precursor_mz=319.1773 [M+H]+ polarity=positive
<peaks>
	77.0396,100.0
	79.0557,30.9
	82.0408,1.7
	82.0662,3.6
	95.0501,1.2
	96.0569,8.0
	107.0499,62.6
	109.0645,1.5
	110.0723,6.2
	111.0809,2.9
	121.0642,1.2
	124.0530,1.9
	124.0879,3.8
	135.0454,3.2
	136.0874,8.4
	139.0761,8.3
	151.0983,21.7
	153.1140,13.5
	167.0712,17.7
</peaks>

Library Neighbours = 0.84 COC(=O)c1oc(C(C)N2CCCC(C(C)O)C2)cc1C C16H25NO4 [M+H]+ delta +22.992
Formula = C16H22N4O3
Fragments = 107.0499 C7H7O+; 79.0557 C6H7+; 77.0396 C6H5+
Smiles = COC(=O)c1oc(C(C)N2CCC(c3nnc[nH]3)CC2)cc1C
Instrument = Bruker timsTOF Pro 2
Collision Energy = 60 eV
Ccs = 172.6
